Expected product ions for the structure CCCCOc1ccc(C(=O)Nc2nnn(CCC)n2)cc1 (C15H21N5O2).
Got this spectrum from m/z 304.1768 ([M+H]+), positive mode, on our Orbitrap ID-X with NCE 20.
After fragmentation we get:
idx | M/Z | RA
1 | 95.049 | 11
2 | 121.028 | 5
3 | 151.112 | 9
4 | 154.072 | 8
5 | 177.091 | 44
6 | 262.130 | 18
7 | 286.167 | 9
8 | 304.177 | 100
